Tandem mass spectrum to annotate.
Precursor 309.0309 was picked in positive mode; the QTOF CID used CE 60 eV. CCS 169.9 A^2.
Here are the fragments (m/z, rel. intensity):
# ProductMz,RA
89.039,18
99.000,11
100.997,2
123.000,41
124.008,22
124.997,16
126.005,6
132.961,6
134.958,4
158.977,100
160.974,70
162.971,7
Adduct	[M+H]+
Formula	C13H10Cl2N4O
Name	5-[(2,4-dichlorophenyl)methyl]-1-methyl-1H,4H,5H-pyrazolo[3,4-d]pyrimidin-4-one
Smiles	Cn1ncc2c(=O)n(Cc3ccc(Cl)cc3Cl)cnc21
